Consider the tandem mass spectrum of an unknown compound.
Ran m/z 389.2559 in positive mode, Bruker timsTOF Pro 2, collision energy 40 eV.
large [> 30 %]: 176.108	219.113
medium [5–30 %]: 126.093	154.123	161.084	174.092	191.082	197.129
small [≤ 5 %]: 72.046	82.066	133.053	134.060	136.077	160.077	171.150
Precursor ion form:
[M+H]+
State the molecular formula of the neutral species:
C21H32N4O3
Which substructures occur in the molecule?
amide; methoxy; aniline nitrogen; urea; benzene ring; piperidine; pyrrolidine
Annotation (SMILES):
COc1ccccc1N1CCC(NC(=O)N2CCC(CC(=O)N(C)C)CC2)C1
Identified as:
4-[(dimethylcarbamoyl)methyl]-N-[1-(2-methoxyphenyl)pyrrolidin-3-yl]piperidine-1-carboxamide
